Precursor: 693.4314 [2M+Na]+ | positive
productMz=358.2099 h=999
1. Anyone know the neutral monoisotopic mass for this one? 335.2209
2. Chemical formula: C18H29N3O3
3. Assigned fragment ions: 358.2099 C18H29N3NaO3+
4. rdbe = 6
5. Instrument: Bruker timsTOF Pro 2
6. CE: 60 eV
7. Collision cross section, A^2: 263.4
